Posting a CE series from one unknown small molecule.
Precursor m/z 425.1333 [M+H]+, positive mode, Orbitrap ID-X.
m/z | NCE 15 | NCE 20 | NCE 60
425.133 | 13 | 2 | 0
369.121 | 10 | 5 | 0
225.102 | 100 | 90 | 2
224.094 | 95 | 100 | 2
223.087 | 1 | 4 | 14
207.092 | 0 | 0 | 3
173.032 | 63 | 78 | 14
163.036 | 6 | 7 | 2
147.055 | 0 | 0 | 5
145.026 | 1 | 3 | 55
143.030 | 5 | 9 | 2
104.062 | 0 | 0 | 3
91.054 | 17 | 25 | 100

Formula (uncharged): C21H15F3N6O. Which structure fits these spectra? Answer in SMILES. O=C(c1nnn(-c2ccc(C(F)(F)F)cc2)n1)N(Cc1ccccc1)c1ccccn1.
